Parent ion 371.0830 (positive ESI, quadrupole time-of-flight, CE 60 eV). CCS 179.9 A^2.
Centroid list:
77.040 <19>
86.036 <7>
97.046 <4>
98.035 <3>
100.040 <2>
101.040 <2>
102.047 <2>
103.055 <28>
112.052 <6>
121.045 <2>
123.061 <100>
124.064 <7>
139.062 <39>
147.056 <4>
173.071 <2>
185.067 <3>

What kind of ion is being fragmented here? [M+H]+. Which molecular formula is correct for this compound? C14H15FN4O5S. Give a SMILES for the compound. Cc1ccc(CS(=O)(=O)N2Cc3n[nH]c(=O)n3CC2C(=O)O)cc1F.
